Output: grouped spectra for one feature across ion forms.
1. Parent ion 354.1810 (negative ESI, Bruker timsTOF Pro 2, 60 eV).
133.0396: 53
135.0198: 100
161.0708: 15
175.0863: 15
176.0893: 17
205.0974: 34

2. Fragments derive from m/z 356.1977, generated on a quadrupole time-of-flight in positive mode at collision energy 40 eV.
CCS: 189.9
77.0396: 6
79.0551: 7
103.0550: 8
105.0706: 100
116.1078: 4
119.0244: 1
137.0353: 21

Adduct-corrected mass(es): 355.1883 from 354.1810 as [M-H]-; 355.1904 from 356.1977 as [M+H]+.
State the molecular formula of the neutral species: C20H25N3O3. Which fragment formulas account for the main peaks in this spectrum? from the [M-H]- precursor, 205.0974 C11H13N2O2-, 175.0863 C10H11N2O-, 161.0708 C9H9N2O-, 135.0198 C6H3N2O2-, 133.0396 C7H5N2O-. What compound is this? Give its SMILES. CC1CN(C(=O)Nc2ccc(OCCc3ccccc3)nc2)CCCO1.
